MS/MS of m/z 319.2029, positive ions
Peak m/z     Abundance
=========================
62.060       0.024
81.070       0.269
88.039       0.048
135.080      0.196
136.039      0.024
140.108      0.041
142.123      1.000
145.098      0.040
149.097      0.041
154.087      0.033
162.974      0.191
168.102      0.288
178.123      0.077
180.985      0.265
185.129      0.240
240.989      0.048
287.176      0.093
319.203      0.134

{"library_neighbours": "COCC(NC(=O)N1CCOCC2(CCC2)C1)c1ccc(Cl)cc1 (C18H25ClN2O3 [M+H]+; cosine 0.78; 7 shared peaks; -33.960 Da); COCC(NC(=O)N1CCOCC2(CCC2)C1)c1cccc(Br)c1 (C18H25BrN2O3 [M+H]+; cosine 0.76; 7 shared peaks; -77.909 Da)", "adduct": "[M+H]+", "neutral_mass": "318.1943", "formula": "C18H26N2O3", "fragments": "185.129 C9H17N2O2+; 168.102 C9H14NO2+; 142.123 C8H16NO+; 135.080 C9H11O+; 81.070 C6H9+", "rdbe": "7", "smiles": "COCC(NC(=O)N1CCOCC2(CCC2)C1)c1ccccc1", "instrument": "Orbitrap ID-X", "collision_energy": "NCE 20"}
